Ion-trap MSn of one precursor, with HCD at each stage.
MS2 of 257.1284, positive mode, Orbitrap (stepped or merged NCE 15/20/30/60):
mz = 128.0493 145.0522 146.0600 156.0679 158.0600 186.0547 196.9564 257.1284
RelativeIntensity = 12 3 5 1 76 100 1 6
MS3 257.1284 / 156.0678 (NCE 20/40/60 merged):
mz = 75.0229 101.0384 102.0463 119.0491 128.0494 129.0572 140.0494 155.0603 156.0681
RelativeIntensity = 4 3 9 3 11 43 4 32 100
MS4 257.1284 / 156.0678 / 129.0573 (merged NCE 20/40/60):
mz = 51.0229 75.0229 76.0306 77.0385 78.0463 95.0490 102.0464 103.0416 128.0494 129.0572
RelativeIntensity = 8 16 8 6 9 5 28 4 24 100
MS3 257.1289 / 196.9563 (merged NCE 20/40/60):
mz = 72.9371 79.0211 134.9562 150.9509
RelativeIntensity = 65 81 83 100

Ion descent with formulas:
C15H17N2O2+, minus C5H9O2 gives C10H8N2+, minus CHN gives C9H7N+
Q: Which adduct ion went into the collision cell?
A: [M+H]+
Q: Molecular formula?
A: C15H16N2O2
Q: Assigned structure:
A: c1cnc2c(OCC(=O)N3CC(C)C3)cccc2c1
